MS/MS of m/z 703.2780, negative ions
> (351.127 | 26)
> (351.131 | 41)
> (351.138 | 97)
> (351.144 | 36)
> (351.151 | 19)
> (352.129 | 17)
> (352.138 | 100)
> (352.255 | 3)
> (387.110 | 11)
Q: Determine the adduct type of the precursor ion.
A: [2M-H]-
Q: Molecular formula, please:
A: C20H20N2O4
Q: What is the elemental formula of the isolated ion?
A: C40H39N4O8-
Q: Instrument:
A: Bruker timsTOF Pro 2
Q: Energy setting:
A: stepped 20/40/60 eV
Q: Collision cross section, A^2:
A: 266.8
